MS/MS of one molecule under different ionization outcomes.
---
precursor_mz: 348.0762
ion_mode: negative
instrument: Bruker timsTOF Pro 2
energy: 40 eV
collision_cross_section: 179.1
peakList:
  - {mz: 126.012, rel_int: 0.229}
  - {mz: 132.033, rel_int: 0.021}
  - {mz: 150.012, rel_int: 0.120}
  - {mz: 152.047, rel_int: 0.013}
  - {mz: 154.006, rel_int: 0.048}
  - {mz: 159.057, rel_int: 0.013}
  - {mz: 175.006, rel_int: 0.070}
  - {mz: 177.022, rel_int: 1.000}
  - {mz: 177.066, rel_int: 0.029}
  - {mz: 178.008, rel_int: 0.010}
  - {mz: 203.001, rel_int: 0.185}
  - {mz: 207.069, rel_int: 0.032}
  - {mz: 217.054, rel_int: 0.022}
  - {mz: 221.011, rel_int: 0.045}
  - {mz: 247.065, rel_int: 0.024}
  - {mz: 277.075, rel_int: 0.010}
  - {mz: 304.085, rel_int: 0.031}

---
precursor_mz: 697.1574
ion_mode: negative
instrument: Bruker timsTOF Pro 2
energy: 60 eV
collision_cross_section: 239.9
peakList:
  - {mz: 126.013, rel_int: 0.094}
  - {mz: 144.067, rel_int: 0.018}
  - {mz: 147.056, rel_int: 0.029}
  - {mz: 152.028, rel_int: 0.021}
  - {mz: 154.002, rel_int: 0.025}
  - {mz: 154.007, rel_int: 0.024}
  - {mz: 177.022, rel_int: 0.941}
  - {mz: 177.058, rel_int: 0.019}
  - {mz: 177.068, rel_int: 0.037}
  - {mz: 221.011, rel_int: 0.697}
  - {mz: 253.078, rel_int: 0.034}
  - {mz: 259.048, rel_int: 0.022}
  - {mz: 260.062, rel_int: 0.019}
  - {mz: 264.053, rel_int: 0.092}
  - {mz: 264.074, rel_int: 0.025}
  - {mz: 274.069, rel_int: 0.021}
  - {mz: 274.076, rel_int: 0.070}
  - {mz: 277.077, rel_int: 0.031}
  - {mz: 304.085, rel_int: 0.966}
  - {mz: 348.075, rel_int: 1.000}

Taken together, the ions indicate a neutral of 349.0835 from 348.0762 as [M-H]-, 349.0823 from 697.1574 as [2M-H]-.
Q: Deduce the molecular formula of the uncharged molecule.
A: C16H16ClN3O4
Q: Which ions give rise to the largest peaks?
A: from the [2M-H]- precursor, 348.075 C16H15ClN3O4-, 304.085 C15H15ClN3O2-, 274.076 C14H13ClN3O-, 177.022 C9H6ClN2-
Q: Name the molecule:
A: 2-{4-[1-(4-chlorophenyl)-1H-pyrazole-4-carbonyl]morpholin-2-yl}acetic acid
Q: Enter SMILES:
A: O=C(O)CC1CN(C(=O)c2cnn(-c3ccc(Cl)cc3)c2)CCO1
